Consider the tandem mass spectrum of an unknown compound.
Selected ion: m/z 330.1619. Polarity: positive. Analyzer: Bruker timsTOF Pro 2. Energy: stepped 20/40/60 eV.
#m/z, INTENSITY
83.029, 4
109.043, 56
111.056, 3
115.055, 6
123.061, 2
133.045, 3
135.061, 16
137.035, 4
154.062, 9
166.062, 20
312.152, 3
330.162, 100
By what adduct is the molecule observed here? [M+H]+
Formula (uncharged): C18H20FN3O2
Inferred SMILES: COc1nccc(C(=O)N2CCCCC2Cc2ccccc2F)n1
